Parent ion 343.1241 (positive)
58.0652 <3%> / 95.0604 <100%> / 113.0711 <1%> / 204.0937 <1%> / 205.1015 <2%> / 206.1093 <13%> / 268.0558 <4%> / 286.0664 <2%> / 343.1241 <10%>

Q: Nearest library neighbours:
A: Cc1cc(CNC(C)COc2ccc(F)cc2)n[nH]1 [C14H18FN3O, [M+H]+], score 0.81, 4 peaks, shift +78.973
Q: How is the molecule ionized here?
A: [M+H]+
Q: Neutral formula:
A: C14H19FN4O3S
Q: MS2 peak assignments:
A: 268.0558 C11H11FN3O2S+, 206.1093 C11H13FN3+, 95.0604 C5H7N2+, 58.0652 C3H8N+
Q: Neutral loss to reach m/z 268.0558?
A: C3H9NO
Q: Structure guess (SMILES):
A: c1cc(NCc2ccn(C)n2)c(S(=O)(=O)NC(C)CO)cc1F
Q: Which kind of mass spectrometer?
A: Orbitrap ID-X
Q: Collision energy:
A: NCE 15
